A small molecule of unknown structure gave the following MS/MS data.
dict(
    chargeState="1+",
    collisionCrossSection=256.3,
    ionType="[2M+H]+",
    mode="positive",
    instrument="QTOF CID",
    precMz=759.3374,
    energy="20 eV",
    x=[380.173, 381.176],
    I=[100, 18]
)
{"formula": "C20H21N5O3", "smiles": "c1ccc2c(c1)OC(C(=O)N(C)C)CN2C(=O)c1ccc2c(c1)nnn2CC"}
